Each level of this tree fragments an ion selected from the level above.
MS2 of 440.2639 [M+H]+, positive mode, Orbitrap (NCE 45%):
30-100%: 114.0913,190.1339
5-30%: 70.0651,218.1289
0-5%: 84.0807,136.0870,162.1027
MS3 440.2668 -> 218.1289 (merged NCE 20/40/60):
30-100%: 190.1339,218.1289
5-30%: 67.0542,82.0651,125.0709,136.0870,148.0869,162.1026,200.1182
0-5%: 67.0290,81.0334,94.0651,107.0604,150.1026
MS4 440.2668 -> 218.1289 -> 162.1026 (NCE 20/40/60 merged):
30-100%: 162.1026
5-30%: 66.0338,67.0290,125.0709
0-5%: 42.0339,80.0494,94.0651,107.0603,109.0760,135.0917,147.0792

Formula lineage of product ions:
C24H34N5O3+ -(C12H18N2O2)-> C12H16N3O+ -(C3H4O)-> C9H12N3+
{"formula": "C24H33N5O3", "smiles": "Cc1cc(C)nc(N2CCCC(C(=O)Nc3ccccc3OCCN3CCOCC3)C2)n1", "name": "EiM08-38574"}
